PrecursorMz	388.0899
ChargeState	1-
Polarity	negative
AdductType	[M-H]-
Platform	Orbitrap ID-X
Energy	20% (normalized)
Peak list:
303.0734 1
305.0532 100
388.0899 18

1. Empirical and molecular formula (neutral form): C19H14F3N3O3
2. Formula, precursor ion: C19H13F3N3O3-
3. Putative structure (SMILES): Cc1cc(C(=O)Nc2cccc(C(=O)Nc3cccc(C(F)(F)F)c3)c2)on1
